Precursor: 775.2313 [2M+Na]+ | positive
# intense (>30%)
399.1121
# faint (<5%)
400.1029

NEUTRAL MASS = 376.1205
FORMULA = C17H20N4O4S
INSTRUMENT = Bruker timsTOF Pro 2
COLLISION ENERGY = 40 eV
CCS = 266.0
